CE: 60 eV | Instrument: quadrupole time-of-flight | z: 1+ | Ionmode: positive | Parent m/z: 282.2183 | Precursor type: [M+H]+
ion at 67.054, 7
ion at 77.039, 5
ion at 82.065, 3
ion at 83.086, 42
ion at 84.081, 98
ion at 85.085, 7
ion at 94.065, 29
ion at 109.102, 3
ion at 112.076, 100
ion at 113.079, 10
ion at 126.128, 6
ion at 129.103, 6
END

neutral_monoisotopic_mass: 281.2103. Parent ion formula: C15H28N3O2+. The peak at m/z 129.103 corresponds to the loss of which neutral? C9H15NO. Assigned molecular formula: C15H27N3O2. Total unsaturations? 4. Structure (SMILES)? NC(=O)C1CCN(C(=O)C(N)CC2CCCCC2)CC1. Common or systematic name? 1-(2-amino-3-cyclohexylpropanoyl)piperidine-4-carboxamide.
